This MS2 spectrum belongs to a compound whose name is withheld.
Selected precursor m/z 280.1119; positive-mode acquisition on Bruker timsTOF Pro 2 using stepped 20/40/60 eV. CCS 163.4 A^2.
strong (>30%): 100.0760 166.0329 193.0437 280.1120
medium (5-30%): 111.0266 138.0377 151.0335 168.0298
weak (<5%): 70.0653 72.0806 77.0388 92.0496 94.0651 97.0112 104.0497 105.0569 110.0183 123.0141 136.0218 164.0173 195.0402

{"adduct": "[M+H]+", "neutral_mass": "279.1041", "fragments": "193.0437 C9H9N2OS+, 151.0335 C7H7N2S+, 100.0760 C5H10NO+", "neutral_losses": "C4H9NO (morpholine) to 193.0437", "formula": "C13H17N3O2S", "rdbe": "7", "smiles": "Cc1sc2nc(CN3CCOCC3)[nH]c(=O)c2c1C"}
